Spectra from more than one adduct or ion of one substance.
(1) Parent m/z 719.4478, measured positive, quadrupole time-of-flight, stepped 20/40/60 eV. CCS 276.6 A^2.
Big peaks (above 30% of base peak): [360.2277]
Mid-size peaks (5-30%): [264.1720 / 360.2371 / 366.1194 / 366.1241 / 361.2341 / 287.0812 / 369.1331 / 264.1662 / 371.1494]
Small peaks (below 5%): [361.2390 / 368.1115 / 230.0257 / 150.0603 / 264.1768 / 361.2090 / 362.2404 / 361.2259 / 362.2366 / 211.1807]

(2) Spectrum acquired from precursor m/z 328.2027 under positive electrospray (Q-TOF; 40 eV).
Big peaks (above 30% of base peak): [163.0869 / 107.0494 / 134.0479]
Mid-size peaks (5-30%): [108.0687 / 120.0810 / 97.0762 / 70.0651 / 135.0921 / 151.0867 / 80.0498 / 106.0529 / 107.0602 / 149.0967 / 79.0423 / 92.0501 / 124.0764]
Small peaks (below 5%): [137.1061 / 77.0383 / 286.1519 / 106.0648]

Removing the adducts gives 359.2203 from 719.4478 as [2M+H]+, 359.2216 from 328.2027 as [M+H-CH3OH]+.
Question: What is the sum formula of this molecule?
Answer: C20H29N3O3
Question: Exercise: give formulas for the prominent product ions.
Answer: from the [2M+H]+ precursor, 360.2277 C20H30N3O3+, 264.1720 C14H22N3O2+, 211.1807 C12H23N2O+
Question: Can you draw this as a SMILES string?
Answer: COc1cncc(C(=O)N2CC(NC(=O)C3CC(C)C3)C(C)(C)C2)c1C
